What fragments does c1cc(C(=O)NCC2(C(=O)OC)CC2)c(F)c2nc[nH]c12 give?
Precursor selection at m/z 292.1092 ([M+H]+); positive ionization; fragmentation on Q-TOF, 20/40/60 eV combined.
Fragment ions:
mz|I(rel)|ion
108.0249|0.163|
135.0359|0.298|C7H4FN2+
163.0312|1.000|C8H4FN2O+
260.0840|0.304|C13H11FN3O2+
